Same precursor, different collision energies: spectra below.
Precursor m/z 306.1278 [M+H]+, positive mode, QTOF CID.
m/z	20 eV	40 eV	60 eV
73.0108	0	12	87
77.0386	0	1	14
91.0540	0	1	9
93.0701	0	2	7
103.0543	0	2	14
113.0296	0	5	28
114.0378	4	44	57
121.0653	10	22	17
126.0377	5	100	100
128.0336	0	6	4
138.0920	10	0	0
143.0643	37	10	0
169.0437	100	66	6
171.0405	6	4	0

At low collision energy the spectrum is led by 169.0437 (C7H9N2OS+); at high energy, 126.0377 (C6H8NS+) takes over.
Provide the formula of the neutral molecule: C15H19N3O2S. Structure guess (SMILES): Cc1cnc(CCNC(=O)NCCc2ccc(O)cc2)s1.
